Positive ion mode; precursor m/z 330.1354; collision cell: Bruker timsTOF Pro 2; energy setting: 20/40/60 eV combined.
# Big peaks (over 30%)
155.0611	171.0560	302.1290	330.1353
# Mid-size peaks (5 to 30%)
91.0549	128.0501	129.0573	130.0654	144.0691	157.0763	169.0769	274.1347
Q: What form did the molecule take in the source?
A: [M+H]+
Q: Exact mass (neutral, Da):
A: 329.1277
Q: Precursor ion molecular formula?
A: C19H16N5O+
Q: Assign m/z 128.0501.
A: C9H6N+
Q: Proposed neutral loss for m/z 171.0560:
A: C9H9N3
Q: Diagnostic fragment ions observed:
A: 91.0549 = benzyl/tropylium
Q: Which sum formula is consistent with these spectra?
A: C19H15N5O
Q: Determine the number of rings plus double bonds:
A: 15
Q: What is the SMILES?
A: O=C(Nc1cccc2cnccc12)c1cn(Cc2ccccc2)nn1
